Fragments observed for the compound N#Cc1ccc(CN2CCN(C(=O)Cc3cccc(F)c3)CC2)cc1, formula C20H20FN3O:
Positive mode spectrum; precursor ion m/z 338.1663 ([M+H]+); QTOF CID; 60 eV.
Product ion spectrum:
#m/e	abundance	assignment
83.0293	0.17
85.0761	0.21	C4H9N2+
89.0390	0.27	C7H5+
109.0455	1.00	C7H6F+
116.0501	0.86
